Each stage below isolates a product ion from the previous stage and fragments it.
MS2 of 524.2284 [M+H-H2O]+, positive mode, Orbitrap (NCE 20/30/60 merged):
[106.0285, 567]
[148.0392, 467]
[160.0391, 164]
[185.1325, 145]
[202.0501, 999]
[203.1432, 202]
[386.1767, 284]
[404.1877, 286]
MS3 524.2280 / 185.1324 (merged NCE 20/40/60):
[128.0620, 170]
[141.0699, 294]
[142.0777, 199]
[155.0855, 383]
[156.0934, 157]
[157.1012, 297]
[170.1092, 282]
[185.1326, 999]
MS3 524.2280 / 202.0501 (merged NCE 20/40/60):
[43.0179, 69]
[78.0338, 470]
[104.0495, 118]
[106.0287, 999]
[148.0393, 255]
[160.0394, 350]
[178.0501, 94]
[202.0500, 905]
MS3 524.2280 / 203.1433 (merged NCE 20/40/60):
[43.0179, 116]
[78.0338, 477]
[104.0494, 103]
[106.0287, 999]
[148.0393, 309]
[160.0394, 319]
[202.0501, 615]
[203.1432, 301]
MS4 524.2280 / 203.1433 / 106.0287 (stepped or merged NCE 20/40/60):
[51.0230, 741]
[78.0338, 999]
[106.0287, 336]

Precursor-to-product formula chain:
C29H34NO8+, minus C18H26O5 gives C11H8NO3+
C29H34NO8+, minus C15H15NO7 gives C14H19O+
Formula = C29H35NO9
Class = Steroids and steroid derivatives / Steroid lactones
Smiles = c1ccc(-c2cc3c(c(=O)o2)C(O)C2C4(C)CCC(OC(C)=O)C(C)(COC(C)=O)C4CC(O)C2(C)O3)cn1
Name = 7-deacetylpyripyropene A
